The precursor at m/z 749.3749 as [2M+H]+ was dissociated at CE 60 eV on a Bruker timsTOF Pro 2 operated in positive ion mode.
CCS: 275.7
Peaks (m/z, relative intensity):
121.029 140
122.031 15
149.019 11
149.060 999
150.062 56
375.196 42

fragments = 149.060 C9H9O2+, 121.029 C7H5O2+
formula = C20H26N2O5
groups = carboxylic acid, amide, benzene ring, piperidine
name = 1-{[1-(4-ethoxybenzoyl)piperidin-4-yl]carbamoyl}cyclobutane-1-carboxylic acid
smiles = CCOc1ccc(C(=O)N2CCC(NC(=O)C3(C(=O)O)CCC3)CC2)cc1
